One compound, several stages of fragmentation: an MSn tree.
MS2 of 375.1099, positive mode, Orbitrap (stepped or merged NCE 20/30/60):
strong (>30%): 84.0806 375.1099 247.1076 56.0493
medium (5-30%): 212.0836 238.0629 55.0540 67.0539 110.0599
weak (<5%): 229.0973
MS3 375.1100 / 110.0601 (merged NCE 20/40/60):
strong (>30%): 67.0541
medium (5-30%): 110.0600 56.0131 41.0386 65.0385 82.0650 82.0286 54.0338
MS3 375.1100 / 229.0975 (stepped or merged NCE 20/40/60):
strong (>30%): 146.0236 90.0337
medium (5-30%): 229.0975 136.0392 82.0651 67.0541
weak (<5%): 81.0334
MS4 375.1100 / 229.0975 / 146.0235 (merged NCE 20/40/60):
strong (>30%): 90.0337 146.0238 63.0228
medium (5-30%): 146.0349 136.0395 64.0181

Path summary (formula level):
C19H20ClN2O4+, minus C13H12ClNO3 gives C6H8NO+
C19H20ClN2O4+, minus C6H7ClO2 gives C13H13N2O2+, minus C5H9N gives C8H4NO2+
Question: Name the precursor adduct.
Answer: [M+H]+
Question: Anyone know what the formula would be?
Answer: C19H19ClN2O4
Question: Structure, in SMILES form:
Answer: O=C(O)c1cccc(NC(=O)N2CCC(Oc3ccccc3Cl)CC2)c1
